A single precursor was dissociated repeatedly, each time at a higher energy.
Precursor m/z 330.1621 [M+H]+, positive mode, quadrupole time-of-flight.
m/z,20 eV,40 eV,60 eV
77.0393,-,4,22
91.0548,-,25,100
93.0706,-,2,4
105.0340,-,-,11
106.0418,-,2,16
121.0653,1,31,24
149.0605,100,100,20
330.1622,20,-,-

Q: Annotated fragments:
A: 149.0605 C9H9O2+; 121.0653 C8H9O+; 105.0340 C7H5O+
Q: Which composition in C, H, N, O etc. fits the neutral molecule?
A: C18H20FN3O2
Q: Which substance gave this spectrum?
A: 1-(3-fluoropyridin-2-yl)-4-(3-methoxy-4-methylbenzoyl)piperazine
Q: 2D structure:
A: COc1cc(C(=O)N2CCN(c3ncccc3F)CC2)ccc1C
